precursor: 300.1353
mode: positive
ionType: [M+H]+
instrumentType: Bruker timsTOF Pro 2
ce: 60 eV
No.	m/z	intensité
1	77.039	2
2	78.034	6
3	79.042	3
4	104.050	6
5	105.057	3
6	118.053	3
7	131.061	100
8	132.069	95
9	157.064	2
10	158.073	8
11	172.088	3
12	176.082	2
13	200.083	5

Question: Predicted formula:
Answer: C16H17N3O3
Question: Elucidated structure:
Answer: Cc1cn2cc(C(=O)NC3CC3C3CC3C(=O)O)ccc2n1
Question: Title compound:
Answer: (1RS,1'RS&,2RS,2'RS&)-2'-{2-methylimidazo[1,2-a]pyridine-6-amido}-[1,1'-bi(cyclopropane)]-2-carboxylic acid
